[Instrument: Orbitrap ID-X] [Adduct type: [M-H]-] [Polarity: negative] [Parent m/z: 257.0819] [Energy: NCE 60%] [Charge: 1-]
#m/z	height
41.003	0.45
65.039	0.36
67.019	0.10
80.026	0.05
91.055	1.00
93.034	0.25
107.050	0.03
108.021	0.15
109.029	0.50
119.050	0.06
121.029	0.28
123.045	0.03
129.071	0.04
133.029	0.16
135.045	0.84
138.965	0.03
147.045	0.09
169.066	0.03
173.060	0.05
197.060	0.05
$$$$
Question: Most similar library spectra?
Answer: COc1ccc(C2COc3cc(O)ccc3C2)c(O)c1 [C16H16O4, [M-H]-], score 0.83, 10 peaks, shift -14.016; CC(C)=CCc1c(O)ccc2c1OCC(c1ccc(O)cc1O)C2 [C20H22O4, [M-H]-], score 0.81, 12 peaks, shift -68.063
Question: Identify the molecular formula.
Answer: C15H14O4
Question: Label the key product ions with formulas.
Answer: 135.045 C8H7O2-, 109.029 C6H5O2-, 91.055 C7H7-, 65.039 C5H5-, 41.003 C2HO-
Question: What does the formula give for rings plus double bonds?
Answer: 9
Question: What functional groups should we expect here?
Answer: phenol; benzene ring
Question: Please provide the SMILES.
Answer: Oc1ccc(C2COc3cc(O)ccc3C2)c(O)c1
Question: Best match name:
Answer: Demethylvestitol, (R)-
Question: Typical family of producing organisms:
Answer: Fabaceae
